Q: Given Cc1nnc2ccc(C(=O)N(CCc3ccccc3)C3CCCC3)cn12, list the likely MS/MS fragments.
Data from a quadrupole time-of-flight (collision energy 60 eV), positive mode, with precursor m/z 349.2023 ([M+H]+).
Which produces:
m/z;height;annotation
281.141;7;C16H17N4O+
189.079;5;C9H9N4O+
177.078;6;C8H9N4O+
162.067;24;C8H8N3O+
134.072;51;C7H8N3+
133.064;100;C9H9O+
132.056;13;C7H6N3+
120.032;8;
110.072;19;
108.056;6;
105.070;15;C8H9+
105.045;5;
104.062;9;C8H8+
93.045;15;
92.037;10;
91.055;8;C7H7+
